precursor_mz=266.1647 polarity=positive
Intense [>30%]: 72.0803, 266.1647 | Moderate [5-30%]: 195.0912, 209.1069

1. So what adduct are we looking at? [M+H]+
2. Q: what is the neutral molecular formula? C17H19N3
3. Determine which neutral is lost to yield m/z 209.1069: C3H7N
4. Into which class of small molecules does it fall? Piperazinoazepines
5. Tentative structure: N12CCN(C)CC1c1ccccc1Cc1cccnc12
6. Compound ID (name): mirtazapine
7. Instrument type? Orbitrap ID-X
8. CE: 20% (normalized)
